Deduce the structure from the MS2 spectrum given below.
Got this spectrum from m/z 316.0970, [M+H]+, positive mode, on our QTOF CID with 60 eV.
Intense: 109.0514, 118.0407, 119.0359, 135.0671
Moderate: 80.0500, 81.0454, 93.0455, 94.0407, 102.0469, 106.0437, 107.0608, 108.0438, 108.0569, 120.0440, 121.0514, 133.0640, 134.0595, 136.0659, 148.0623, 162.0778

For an [M+H]+ ion, the uncharged species has mass 316.0970 - 1.0073 = 315.0897 Da.
Taking C15H14ClN5O from the 53 candidates at 10 ppm (+3.3 ppm error, RDBE 11).
Explained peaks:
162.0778 C7H8N5+, loss of C8H7ClO
148.0623 C6H6N5+, loss of C9H9ClO
134.0595 C8H8NO+, loss of C7H7ClN4
121.0514 C5H5N4+, loss of C10H10ClNO
119.0359 C5H3N4+, loss of C10H12ClNO
Fragments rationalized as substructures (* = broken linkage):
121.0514 *c1ncnc2[nH]ncc12
119.0359 *c1ncnc2[nH]ncc12
Assigned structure c1cc(C2CN(c3ncnc4[nH]ncc34)CCO2)ccc1Cl; molecular formula C15H14ClN5O.
